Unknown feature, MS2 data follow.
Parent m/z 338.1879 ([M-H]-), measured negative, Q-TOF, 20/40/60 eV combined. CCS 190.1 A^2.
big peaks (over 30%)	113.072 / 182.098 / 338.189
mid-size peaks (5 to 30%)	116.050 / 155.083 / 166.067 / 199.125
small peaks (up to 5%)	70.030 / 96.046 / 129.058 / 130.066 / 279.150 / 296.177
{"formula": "C20H25N3O2", "smiles": "CC(=O)N1CCC(C(=O)N2CCCCC2c2cc3ccccc3[nH]2)C1"}
